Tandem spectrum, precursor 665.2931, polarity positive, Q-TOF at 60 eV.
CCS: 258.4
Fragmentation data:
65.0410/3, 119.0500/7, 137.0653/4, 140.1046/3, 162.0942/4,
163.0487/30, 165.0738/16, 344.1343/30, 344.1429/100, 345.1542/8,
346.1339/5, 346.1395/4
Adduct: [2M+Na]+
Formula: C16H23N3O2S
Smiles: CN1CCC(NC(=O)NCc2cc3c(s2)CCCCC3)C1=O
